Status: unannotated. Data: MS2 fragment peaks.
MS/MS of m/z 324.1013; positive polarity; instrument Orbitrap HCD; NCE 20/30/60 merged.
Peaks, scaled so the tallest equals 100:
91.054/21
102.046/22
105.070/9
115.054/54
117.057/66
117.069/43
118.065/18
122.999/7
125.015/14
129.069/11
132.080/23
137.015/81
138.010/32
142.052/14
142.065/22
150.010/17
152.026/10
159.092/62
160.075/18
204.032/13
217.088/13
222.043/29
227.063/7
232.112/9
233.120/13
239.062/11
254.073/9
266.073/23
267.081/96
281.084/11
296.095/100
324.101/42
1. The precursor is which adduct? [M+H]+
2. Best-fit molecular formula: C17H14ClN5
3. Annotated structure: Cc1ccc(C2C=C(c3ccc(Cl)cc3)Nc3nnnn32)cc1
